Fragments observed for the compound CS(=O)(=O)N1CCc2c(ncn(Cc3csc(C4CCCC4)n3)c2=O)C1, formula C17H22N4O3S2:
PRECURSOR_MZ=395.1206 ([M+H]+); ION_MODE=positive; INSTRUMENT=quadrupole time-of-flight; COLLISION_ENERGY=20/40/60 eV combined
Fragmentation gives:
{"mz_array": [70.995, 96.081, 98.007, 166.069, 168.065, 395.121], "intensity_array": [12, 8, 3, 100, 5, 70], "ann": ["", "", "C4H4NS+", "C9H12NS+", "", "C17H23N4O3S2+"]}
